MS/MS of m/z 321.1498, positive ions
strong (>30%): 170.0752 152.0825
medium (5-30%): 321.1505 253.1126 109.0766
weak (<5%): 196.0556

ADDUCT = [M+H]+
FORMULA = C14H20N6OS
FRAGMENTS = 253.1126 C11H17N4OS+; 170.0752 C7H12N3S+; 152.0825 C7H10N3O+; 109.0766 C6H9N2+
GROUPS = urea; piperazine; pyrazole; thiazole
SMILES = O=C(NCCCn1cccn1)N1CCN(c2nccs2)CC1
NAME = N-[3-(1H-pyrazol-1-yl)propyl]-4-(1,3-thiazol-2-yl)piperazine-1-carboxamide
INSTRUMENT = Bruker timsTOF Pro 2
COLLISION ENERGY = 20 eV
CCS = 175.9
